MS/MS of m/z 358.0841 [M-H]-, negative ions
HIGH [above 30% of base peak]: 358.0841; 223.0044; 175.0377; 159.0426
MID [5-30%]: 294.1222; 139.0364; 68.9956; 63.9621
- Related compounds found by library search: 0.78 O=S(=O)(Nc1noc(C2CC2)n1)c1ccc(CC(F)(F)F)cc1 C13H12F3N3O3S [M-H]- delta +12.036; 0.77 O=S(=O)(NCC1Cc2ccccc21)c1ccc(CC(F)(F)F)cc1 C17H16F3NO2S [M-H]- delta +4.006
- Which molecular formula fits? C15H16F3N3O2S
- Proposed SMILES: O=S(=O)(Nc1cnn2c1CCCC2)c1ccc(CC(F)(F)F)cc1
- Which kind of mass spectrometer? Orbitrap ID-X, MSn scans merged into one pseudo-MS2
- CE: merged NCE 20/40/45/60
